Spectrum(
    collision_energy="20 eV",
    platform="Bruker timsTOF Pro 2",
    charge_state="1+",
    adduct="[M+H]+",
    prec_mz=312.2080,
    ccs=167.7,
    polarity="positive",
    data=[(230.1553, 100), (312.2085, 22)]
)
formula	C19H25N3O
smiles	Cc1ccc(CCC(=O)N2CCCC2Cn2ccnc2C)cc1
